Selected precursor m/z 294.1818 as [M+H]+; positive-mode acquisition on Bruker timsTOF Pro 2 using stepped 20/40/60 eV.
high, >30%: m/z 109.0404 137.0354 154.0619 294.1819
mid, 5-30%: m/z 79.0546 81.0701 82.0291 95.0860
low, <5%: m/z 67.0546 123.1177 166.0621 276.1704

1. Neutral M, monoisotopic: 293.1739
2. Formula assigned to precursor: C15H24N3O3+
3. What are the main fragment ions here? 154.0619 C6H8N3O2+, 137.0354 C6H5N2O2+, 109.0404 C5H5N2O+
4. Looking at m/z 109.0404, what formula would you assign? C5H5N2O+
5. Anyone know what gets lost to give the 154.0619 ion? C9H16O
6. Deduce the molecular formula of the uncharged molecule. C15H23N3O3
7. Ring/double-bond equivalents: 6
8. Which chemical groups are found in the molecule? amide; alcohol; methoxy; pyrimidine
9. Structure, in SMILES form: COc1cnc(C(=O)NCC2(C(C)CCO)CCC2)nc1
